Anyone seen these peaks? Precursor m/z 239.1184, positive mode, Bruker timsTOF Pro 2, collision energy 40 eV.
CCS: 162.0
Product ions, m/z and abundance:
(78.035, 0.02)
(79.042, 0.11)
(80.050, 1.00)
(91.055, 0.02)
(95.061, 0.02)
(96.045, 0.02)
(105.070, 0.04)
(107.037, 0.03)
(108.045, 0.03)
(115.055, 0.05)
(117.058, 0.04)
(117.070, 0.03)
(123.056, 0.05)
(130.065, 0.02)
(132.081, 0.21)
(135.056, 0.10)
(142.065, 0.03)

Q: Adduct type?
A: [M+H]+
Q: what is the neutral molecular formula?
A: C15H14N2O
Q: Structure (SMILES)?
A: O=C(c1ccncc1)N1CCc2ccccc2C1
Q: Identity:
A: 2-(pyridine-4-carbonyl)-1,2,3,4-tetrahydroisoquinoline
